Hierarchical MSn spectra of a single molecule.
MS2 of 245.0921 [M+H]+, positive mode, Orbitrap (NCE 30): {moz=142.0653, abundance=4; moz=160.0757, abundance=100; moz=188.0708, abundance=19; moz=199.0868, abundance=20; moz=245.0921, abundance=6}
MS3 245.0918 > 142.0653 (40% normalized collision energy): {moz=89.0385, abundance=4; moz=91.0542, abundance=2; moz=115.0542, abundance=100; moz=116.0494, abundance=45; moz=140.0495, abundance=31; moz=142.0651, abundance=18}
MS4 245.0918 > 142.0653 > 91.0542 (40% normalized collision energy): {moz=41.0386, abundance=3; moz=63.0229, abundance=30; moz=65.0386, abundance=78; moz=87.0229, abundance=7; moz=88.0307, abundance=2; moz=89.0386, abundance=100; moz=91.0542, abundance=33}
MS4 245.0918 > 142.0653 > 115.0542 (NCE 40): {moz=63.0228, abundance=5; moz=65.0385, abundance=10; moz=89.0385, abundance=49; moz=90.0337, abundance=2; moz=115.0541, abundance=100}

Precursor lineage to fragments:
C13H13N2O3+ -(C3H5NO3)-> C10H8N+ -(C3HN)-> C7H7+
C13H13N2O3+ -(C3H5NO3)-> C10H8N+ -(CHN)-> C9H7+
1. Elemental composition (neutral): C13H12N2O3
2. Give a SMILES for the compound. Cc1cc(C(=O)NCC(=O)O)nc2ccccc12
